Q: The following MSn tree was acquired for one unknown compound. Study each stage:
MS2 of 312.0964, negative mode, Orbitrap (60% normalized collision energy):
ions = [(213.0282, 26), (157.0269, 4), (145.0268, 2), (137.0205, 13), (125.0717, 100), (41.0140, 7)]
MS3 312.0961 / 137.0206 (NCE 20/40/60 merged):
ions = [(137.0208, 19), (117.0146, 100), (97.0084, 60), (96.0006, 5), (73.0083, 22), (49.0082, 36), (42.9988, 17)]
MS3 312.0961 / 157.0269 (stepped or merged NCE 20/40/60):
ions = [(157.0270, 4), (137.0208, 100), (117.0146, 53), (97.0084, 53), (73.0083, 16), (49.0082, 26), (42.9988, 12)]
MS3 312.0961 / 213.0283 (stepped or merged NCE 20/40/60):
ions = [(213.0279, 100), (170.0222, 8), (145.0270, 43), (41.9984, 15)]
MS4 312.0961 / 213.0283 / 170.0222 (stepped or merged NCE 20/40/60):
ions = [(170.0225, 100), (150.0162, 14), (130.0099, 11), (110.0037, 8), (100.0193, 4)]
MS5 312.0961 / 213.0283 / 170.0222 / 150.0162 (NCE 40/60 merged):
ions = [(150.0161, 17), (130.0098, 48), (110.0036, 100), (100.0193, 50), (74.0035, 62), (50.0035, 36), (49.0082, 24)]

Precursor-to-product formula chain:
C14H13F3N3O2-, minus C5H9NO gives C9H4F3N2O-, minus CHNO gives C8H3F3N-, minus FH gives C8H2F2N-
What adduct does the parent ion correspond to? [M-H]-
What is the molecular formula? C14H14F3N3O2
Inferred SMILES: CCCCC(=O)Nc1nnc(-c2ccc(C(F)(F)F)cc2)o1
